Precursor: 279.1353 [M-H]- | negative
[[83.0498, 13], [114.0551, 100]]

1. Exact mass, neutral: 280.1423
2. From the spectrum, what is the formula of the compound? C14H20N2O4
3. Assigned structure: C(C(=O)N1CCC(C(=O)O)C1)c1c(CC)noc1CC
4. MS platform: Bruker timsTOF Pro 2
5. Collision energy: 40 eV
6. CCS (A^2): 178.6
